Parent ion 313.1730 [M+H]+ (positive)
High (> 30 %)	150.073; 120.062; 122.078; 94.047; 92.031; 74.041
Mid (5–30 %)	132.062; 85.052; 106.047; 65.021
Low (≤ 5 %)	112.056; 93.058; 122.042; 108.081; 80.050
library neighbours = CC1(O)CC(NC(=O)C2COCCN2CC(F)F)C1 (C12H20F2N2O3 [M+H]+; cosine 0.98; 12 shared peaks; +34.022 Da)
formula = C16H22F2N2O2
fragments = 150.073 C6H10F2NO+, 122.078 C5H10F2N+, 120.062 C5H8F2N+, 94.047 C3H6F2N+, 92.031 C3H4F2N+
rdbe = 6
smiles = CCc1cc(NC(=O)C2COCCN2CC(F)F)ccc1C
name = 4-(2,2-difluoroethyl)-N-(3-ethyl-4-methylphenyl)morpholine-3-carboxamide
instrument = Bruker timsTOF Pro 2
collision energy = 60 eV
ccs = 172.6
